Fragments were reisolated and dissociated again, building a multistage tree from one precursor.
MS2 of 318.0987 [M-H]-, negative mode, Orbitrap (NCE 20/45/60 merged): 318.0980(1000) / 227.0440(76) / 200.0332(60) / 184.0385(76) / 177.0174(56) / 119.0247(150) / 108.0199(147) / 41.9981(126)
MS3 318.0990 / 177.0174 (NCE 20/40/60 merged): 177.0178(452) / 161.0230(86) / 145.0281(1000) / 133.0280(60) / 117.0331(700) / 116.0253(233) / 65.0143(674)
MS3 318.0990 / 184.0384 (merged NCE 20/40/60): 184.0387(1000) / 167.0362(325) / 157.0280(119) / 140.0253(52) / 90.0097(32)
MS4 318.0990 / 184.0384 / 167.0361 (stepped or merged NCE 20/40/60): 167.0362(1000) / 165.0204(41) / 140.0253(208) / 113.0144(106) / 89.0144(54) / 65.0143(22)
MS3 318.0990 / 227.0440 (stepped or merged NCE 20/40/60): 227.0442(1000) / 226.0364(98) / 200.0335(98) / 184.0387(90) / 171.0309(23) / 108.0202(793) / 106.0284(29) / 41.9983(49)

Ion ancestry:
C17H12N5O2-, minus C7H7 gives C10H5N5O2-
Q: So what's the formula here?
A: C17H13N5O2
Q: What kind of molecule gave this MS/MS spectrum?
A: Organooxygen compounds / Ethers
Q: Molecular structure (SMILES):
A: O=c1nc(Oc2cnn(Cc3ccccc3)c2)[nH]c2cnccc12
